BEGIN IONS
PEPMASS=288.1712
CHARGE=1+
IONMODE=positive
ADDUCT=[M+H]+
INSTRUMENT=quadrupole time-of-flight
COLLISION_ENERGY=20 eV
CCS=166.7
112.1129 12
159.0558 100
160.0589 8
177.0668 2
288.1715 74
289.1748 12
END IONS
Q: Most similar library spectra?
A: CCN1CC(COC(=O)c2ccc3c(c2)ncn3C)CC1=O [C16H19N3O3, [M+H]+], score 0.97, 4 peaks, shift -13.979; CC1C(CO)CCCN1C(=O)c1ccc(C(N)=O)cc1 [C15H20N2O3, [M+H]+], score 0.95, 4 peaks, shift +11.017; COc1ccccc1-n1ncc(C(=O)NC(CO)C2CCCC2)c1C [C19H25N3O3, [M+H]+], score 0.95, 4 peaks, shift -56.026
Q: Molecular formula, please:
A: C16H21N3O2
Q: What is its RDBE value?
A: 8
Q: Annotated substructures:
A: amide; alcohol; benzene ring; piperidine; pyrazole
Q: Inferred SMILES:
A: Cc1cc(C(=O)N2CCCC(C)(CO)C2)c2n[nH]cc2c1
